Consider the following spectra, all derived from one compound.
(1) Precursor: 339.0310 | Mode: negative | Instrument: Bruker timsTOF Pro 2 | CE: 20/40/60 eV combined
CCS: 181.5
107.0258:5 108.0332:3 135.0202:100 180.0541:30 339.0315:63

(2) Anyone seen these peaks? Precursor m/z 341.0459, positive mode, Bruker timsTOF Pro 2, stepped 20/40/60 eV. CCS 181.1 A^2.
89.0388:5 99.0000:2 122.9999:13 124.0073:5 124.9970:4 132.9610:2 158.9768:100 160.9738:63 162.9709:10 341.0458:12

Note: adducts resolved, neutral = 340.0383 from 339.0310 as [M-H]-, 340.0386 from 341.0459 as [M+H]+.
1. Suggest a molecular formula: C15H14Cl2N2O3
2. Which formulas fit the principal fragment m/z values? from the [M-H]- precursor, 180.0541 C8H8N2O3-, 135.0202 C6H3N2O2-, 107.0258 C5H3N2O-
3. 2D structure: COCC(=O)Nc1ccc(=O)n(Cc2ccc(Cl)c(Cl)c2)c1
